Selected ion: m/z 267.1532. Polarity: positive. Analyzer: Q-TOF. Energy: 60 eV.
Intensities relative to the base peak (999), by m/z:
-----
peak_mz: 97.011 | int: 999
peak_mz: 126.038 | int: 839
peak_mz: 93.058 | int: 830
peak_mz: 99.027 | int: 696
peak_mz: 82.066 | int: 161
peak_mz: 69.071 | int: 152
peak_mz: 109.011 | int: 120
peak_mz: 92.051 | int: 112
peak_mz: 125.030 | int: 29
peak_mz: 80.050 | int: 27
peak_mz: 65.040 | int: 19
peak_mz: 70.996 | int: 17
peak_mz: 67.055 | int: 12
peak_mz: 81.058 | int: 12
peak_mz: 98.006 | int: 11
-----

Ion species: [M+H]+
Peak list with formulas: 126.038 C6H8NS+; 99.027 C5H7S+; 97.011 C5H5S+; 93.058 C6H7N+; 82.066 C5H8N+
Which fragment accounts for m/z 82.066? C5H8N+
Formula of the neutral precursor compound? C14H22N2OS
What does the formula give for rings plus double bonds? 5
Translate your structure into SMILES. CN(C)C(CNC(=O)C1CCCC1)c1ccsc1
